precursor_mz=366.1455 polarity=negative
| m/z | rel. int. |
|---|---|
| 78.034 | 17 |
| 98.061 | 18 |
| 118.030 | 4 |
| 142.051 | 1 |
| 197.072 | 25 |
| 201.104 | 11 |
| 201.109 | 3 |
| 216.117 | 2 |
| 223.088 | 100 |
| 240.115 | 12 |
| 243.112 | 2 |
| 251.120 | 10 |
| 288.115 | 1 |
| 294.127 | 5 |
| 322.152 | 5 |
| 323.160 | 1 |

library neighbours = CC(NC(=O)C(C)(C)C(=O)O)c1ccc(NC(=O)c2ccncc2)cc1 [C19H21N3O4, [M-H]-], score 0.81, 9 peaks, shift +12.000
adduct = [M-H]-
formula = C20H21N3O4
rdbe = 12
smiles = CC(NC(=O)C1(C(=O)O)CCC1)c1ccc(NC(=O)c2ccncc2)cc1
instrument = Bruker timsTOF Pro 2
collision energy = 40 eV
ccs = 198.8
